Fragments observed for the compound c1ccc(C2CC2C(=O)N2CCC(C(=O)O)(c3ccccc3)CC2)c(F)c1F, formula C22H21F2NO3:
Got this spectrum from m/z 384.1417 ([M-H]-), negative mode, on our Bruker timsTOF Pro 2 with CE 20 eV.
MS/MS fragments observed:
179.031:68 200.108:138 210.074:24 292.114:36 320.145:999 340.151:318
